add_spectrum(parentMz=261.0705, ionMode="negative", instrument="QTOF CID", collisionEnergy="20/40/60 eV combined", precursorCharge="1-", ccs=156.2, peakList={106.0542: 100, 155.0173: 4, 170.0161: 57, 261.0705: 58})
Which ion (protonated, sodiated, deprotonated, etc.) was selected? [M-H]-. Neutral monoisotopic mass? 262.0776. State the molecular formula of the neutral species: C13H14N2O2S. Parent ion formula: C13H13N2O2S-. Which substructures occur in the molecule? sulfonamide, benzene ring, pyridine. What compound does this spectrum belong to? N-(4-methylpyridin-3-yl)-1-phenylmethanesulfonamide. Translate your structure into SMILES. Cc1ccncc1NS(=O)(=O)Cc1ccccc1.
